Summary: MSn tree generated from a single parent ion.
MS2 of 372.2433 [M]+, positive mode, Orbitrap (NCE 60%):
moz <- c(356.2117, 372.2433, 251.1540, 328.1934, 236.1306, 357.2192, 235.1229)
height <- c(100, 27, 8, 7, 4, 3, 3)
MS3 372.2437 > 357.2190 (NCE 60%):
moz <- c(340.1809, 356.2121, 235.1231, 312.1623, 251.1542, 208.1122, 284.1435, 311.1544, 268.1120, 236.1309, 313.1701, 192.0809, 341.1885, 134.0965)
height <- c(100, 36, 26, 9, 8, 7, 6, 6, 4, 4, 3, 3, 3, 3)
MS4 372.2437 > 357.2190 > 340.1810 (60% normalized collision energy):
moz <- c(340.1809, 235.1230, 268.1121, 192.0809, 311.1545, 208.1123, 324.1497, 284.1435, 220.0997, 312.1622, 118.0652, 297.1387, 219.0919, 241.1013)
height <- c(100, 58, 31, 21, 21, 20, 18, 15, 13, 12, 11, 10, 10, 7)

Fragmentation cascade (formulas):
C25H30N3+ -(CH3)-> C24H27N3+ -(CH5)-> C23H22N3+
{"formula": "C25H30N3+", "class": "Benzenoids > Benzene and substituted derivatives > Diphenylmethanes", "smiles": "CN(C)c1ccc(C(=C2C=CC(=[N+](C)C)C=C2)c2ccc(N(C)C)cc2)cc1", "name": "Gentian violet cation"}
